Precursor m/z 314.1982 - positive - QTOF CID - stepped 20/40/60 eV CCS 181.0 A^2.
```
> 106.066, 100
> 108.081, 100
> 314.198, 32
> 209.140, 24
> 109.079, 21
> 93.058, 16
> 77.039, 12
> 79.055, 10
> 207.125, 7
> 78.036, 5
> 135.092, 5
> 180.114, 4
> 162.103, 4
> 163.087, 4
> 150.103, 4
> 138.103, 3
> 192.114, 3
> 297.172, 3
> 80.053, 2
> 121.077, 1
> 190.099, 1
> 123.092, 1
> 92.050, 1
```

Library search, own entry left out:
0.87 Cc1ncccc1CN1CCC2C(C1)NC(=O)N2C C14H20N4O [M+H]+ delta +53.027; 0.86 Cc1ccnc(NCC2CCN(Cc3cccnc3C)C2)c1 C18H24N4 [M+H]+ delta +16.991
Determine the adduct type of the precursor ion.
[M+H]+
Identify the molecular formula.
C17H23N5O
Deduce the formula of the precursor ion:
C17H24N5O+
Exercise: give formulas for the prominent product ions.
209.140 C10H17N4O+, 108.081 C7H10N+, 106.066 C7H8N+
Which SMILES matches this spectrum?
Cc1ncccc1CN1CC(C(N)=O)C(c2cnn(C)c2C)C1
